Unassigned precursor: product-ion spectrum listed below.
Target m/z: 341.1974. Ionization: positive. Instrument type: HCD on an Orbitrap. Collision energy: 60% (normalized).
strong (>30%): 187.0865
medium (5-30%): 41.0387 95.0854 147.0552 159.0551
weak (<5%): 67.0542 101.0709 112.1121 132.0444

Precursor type [M+H]+; M(neutral) = 341.1974 - 1.0073 = 340.1901 Da.
19 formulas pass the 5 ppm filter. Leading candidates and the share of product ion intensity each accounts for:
C10H26FN8O2P +0.3 ppm, 79%
C19H24N4O2 +0.6 ppm, 100%
C9H22F2N10O2 +1.8 ppm, 79%
C16H25FN4O3 -2.8 ppm, 35%
C9H25FN10OS -4.8 ppm, 79%
C19H24N4O2 is favoured by the fragmentation data (+0.6 ppm; RDBE 10).
The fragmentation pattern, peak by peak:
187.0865 C11H11N2O+, loss of C8H14N2O
159.0551 C9H7N2O+, loss of C10H18N2O
147.0552 C8H7N2O+, loss of C11H18N2O
95.0854 C7H11+, loss of C12H14N4O2
41.0387 C3H5+, loss of C16H20N4O2
Fragments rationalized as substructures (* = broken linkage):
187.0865 *C(C)Cn1ncc2ccccc2c1=O
159.0551 *Cn1ncc2ccccc2c1=O
147.0552 *n1ncc2ccccc2c1=O
95.0854 *C1CC2CCC1C2
Correct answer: CC(Cn1ncc2ccccc2c1=O)NC(=O)NC1CC2CCC1C2 with formula C19H24N4O2
